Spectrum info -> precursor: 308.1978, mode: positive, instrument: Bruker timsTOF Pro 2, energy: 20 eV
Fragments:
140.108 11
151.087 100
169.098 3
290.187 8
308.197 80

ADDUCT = [M+H]+
FORMULA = C16H25N3O3
SMILES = n1c(C(=O)N2CCCCC2CCC(=O)O)cc(C(C)C)n1C
